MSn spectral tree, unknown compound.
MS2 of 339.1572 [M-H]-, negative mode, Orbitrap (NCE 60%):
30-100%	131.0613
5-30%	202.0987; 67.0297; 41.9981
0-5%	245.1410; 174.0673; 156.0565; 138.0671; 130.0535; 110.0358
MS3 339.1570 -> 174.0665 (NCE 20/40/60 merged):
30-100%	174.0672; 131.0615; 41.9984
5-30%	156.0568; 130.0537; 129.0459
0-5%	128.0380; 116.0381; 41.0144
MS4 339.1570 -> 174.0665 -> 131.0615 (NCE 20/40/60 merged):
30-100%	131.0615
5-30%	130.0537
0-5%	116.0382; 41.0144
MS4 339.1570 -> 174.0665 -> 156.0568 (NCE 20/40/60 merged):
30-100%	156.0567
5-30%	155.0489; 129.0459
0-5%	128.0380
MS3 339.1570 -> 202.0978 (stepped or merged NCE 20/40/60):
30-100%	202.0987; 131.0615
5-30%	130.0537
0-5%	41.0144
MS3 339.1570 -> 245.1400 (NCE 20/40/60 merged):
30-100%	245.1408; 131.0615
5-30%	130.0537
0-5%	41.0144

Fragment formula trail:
C17H19N6O2- -(C8H11N3O)-> C9H8N3O- -(CHNO)-> C8H7N2-
C17H19N6O2- -(C8H11N3O)-> C9H8N3O- -(H2O)-> C9H6N3-
C17H19N6O2- -(C6H7N3O)-> C11H12N3O-
C17H19N6O2- -(C4H2N2O)-> C13H17N4O-
FORMULA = C17H20N6O2
SMILES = CCN(CCNC(=O)c1ccn[nH]1)C(=O)c1cc(C)cc2cn[nH]c12
